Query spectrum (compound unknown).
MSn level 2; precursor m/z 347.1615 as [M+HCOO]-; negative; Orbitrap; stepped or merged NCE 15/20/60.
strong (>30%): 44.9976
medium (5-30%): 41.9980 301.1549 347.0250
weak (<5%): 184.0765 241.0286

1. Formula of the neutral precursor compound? C17H22N2O3
2. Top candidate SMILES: CC1(O)CC(NC(=O)OC(C)(C)C)(c2ccc(C#N)cc2)C1
